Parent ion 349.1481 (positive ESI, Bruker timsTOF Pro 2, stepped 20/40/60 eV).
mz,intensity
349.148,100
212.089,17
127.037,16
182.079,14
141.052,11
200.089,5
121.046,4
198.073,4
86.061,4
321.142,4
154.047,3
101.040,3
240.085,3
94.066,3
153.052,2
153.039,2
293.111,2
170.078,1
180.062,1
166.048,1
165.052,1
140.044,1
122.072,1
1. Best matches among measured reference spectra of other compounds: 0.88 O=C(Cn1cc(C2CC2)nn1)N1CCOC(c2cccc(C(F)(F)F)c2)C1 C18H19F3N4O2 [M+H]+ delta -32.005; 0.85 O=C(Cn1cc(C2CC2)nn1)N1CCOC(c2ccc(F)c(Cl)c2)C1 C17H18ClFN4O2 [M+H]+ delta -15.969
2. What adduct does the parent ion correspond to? [M+H]+
3. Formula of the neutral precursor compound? C17H18F2N4O2
4. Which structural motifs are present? amide; benzene ring; morpholine; aryl fluoride
5. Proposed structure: O=C(Cn1cc(C2CC2)nn1)N1CCOC(c2ccc(F)cc2F)C1
